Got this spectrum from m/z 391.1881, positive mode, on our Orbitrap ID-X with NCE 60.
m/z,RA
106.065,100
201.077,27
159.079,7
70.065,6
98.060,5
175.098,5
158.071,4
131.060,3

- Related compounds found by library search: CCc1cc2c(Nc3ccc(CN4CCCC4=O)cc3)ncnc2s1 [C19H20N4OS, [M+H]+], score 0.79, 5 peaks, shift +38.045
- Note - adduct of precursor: [M+H]+
- Possible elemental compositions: C19H31ClO6 (-0.2 ppm), C21H22N6O2 (+1.0 ppm), C13H32ClN4O5P (+2.4 ppm), C12H28ClFN6O5 (+3.7 ppm); 53 CHNOPSFCl formulas within 5 ppm
- Elemental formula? C21H22N6O2
- Interpreted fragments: 201.077 C10H9N4O+, 159.079 C9H9N3+, 106.065 C7H8N+
- Degrees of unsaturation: 14
- Best-matching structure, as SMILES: O=C(NCc1ccc(-n2ccnc2)nc1)Nc1ccc(CN2CCCC2=O)cc1
